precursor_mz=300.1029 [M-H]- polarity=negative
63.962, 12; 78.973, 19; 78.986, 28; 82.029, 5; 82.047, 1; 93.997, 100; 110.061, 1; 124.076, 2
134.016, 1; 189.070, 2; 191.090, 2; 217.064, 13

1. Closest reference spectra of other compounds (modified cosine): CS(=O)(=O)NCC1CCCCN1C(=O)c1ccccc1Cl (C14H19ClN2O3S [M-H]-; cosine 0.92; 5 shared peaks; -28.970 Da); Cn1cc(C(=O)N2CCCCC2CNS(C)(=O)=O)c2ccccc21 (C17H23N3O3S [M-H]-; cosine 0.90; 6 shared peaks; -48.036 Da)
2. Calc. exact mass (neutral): 301.1096
3. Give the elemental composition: C12H19N3O4S
4. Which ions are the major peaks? 217.064 C8H13N2O3S-, 93.997 CH4NO2S-, 78.986 CH3O2S-, 78.973 HNO2S-, 63.962 O2S-
5. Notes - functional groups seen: amide; sulfonamide; piperidine
6. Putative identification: N-{[1-(3-methyl-1,2-oxazole-5-carbonyl)piperidin-2-yl]methyl}methanesulfonamide
7. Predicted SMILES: Cc1cc(C(=O)N2CCCCC2CNS(C)(=O)=O)on1
8. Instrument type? Bruker timsTOF Pro 2
9. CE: 40 eV
10. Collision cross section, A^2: 169.2
